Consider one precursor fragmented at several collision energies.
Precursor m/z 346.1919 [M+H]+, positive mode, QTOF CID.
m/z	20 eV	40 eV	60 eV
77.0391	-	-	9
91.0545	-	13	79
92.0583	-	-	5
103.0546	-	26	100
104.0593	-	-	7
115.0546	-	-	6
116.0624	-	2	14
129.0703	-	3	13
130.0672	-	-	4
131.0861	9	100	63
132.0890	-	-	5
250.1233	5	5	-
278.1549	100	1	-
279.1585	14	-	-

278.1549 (C19H20NO+) rules the low-energy spectrum, and 103.0546 (C8H7+) rules the high-energy one.
{"formula": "C22H23N3O", "smiles": "O=C(NCc1ccc(Cn2cccn2)cc1)C1(c2ccccc2)CCC1", "name": "1-phenyl-N-({4-[(1H-pyrazol-1-yl)methyl]phenyl}methyl)cyclobutane-1-carboxamide"}
